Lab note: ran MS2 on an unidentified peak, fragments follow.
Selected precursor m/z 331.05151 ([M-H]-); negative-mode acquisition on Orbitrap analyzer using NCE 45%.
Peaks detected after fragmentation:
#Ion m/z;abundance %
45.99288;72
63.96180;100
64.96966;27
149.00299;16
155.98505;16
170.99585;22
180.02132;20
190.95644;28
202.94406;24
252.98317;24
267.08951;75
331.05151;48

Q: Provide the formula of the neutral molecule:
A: C13H17ClN2O4S
Q: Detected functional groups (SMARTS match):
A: nitro, sulfonamide, benzene ring, aryl chloride
Q: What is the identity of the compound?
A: 4-chloro-N-(4-methylcyclohexyl)-3-nitrobenzenesulfonamide
Q: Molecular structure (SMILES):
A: O=S(=O)(NC1CCC(C)CC1)c1ccc(Cl)c([N+](=O)[O-])c1
